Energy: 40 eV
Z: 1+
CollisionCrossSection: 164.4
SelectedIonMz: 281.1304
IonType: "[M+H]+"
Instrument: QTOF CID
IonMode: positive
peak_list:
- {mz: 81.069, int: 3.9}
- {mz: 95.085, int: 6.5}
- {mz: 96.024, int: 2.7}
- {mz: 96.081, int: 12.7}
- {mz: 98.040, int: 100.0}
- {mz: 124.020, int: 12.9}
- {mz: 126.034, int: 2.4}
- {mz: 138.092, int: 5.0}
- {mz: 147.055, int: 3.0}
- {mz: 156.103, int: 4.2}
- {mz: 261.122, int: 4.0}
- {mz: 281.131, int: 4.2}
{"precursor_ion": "C14H18FN2O3+", "formula": "C14H17FN2O3", "smiles": "O=C(O)CC1CCCN(C(=O)c2ccncc2F)CC1"}
